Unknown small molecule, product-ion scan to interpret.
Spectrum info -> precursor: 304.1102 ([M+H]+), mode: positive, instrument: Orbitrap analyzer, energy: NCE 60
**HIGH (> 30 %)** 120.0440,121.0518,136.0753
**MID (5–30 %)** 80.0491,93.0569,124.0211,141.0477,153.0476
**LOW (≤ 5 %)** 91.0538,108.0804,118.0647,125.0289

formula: C15H17N3O2S
smiles: Cc1ccsc1C=NNC(=O)CNc1ccccc1OC
